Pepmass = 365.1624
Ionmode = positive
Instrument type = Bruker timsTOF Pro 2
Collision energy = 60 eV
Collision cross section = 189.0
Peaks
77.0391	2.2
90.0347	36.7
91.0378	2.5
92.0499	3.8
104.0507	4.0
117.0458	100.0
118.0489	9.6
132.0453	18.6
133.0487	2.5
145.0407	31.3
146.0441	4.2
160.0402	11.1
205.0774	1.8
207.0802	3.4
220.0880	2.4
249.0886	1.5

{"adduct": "[M+NH4]+", "precursor_ion": "C17H25N4O3S+", "fragments": "117.0458 C7H5N2+; 104.0507 C7H6N+; 90.0347 C6H4N+", "formula": "C17H21N3O3S", "rdbe": "9", "smiles": "N#Cc1ccccc1N1CCCN(C(=O)C2CCS(=O)(=O)C2)CC1"}
